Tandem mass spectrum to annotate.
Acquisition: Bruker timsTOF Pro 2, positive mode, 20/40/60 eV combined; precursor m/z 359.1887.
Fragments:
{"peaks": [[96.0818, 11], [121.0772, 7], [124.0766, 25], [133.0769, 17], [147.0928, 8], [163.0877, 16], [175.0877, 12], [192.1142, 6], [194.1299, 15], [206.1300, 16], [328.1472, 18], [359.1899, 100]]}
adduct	[M+H]+
formula	C19H23FN4O2
smiles	C1CC(=O)N(C)C(c2nccn2C)C1CNC(=O)Cc1cccc(F)c1
